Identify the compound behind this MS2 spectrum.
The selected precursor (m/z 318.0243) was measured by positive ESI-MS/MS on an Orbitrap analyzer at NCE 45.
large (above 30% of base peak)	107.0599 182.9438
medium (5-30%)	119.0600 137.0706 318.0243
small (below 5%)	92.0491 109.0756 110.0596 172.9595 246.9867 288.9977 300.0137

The [M+H]+ assignment implies a neutral mass of 318.0243 - 1.0073 = 317.0170 Da.
The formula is C14H12BrN3O (+2.0 ppm, RDBE 10).
Given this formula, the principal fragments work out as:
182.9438 C7H4BrO+, loss of C7H9N3
119.0600 C7H7N2+, loss of C7H6BrNO
109.0756 C6H9N2+, loss of C8H4BrNO
107.0599 C6H7N2+, loss of C8H6BrNO
92.0491 C6H6N+, loss of C8H7BrN2O
Fragment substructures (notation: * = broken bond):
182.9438 *C(=O)c1cccc(Br)c1
119.0600 *CCc1ncncc1C*
Answer: C14H12BrN3O, c12ncncc1CN(C(=O)c1cccc(Br)c1)CC2
